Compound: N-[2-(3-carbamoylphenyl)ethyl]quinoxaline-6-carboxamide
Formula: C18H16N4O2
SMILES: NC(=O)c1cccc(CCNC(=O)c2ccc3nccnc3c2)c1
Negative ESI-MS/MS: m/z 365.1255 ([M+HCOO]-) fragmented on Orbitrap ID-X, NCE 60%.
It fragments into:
# BIG PEAKS [over 30%]
41.9981	44.9977
# MID-SIZE PEAKS [5 to 30%]
129.0453	134.0606	147.0558
# SMALL PEAKS [up to 5%]
136.0398	166.0503
